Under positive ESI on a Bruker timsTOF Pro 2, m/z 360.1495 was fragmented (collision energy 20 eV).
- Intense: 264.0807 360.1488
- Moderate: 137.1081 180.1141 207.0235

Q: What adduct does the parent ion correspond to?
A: [M+H]+
Q: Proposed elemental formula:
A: C17H21N5O2S
Q: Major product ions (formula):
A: 264.0807 C12H14N3O2S+; 180.1141 C9H14N3O+; 137.1081 C8H13N2+
Q: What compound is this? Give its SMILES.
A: Cc1cc(C)n(CCCNC(=O)c2sc3ncn(C)c(=O)c3c2C)n1
